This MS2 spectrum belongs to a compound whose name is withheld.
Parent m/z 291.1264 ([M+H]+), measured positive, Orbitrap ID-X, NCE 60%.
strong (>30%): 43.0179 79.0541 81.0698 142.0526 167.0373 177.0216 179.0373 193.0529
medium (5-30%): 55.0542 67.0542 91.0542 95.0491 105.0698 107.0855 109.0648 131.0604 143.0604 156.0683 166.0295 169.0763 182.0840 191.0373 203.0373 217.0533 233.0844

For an [M+H]+ ion, the uncharged species has mass 291.1264 - 1.0073 = 290.1191 Da.
Within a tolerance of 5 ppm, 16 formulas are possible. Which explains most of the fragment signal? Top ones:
C11H16F2N4O3 +0.3 ppm, 88%
C13H22O5S +1.1 ppm, 88%
C16H19ClN2O +1.8 ppm, 100%
C15H19N2O2P +2.4 ppm, 99%
C14H15FN4O2 +4.2 ppm, 74%
Selected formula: C16H19ClN2O (error +1.8 ppm, RDBE 8).
Here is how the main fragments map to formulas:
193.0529 C10H10ClN2+, loss of C6H10O
179.0373 C9H8ClN2+, loss of C7H12O
81.0698 C6H9+, loss of C10H11ClN2O
79.0541 C6H7+, loss of C10H13ClN2O
43.0179 C2H3O+, loss of C14H17ClN2
The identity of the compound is Cc1c(N2C3CCC2CC(C)(O)C3)ccc(C#N)c1Cl, formula C16H19ClN2O.
